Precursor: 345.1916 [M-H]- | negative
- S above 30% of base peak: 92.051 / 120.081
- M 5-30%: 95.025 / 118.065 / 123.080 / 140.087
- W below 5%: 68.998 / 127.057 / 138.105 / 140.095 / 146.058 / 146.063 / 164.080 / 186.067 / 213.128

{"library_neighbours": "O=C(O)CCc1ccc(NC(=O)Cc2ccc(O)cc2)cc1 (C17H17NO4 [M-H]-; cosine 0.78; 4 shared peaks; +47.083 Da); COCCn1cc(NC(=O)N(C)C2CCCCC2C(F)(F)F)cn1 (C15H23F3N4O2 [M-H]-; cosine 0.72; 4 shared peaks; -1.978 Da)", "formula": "C16H25F3N4O", "fragments": "140.087 C8H11FN-, 123.080 C8H11O-, 120.081 C8H10N-, 118.065 C8H8N-, 92.051 C6H6N-", "smiles": "CC(C)c1nn(C)cc1NC(=O)N(C)C1CCCCC1C(F)(F)F", "instrument": "Bruker timsTOF Pro 2", "collision_energy": "60 eV", "ccs": "183.4"}
